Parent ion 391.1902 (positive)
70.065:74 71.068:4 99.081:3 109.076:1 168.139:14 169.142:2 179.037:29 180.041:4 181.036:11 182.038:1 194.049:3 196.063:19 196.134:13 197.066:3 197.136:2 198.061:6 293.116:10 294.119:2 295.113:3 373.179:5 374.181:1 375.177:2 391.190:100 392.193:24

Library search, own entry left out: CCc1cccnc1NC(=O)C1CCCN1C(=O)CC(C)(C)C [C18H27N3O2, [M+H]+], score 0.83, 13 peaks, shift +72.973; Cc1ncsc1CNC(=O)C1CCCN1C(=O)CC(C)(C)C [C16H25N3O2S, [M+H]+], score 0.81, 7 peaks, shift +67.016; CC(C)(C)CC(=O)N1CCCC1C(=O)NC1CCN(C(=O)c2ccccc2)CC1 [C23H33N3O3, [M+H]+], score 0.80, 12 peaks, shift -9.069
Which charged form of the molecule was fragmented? [M+H]+
What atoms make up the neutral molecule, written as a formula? C20H27ClN4O2
Fragmentation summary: 196.134 C11H18NO2+; 196.063 C9H11ClN3+; 179.037 C9H8ClN2+; 168.139 C10H18NO+; 70.065 C4H8N+
Characteristic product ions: 70.065 = pyrrolinium (proline/pyrrolidine immonium)
Hydrogen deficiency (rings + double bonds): 9
SMILES: Cn1c(CNC(=O)C2CCCN2C(=O)CC(C)(C)C)nc2cccc(Cl)c21
Instrument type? Bruker timsTOF Pro 2
CE: stepped 20/40/60 eV
Collision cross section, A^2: 191.5
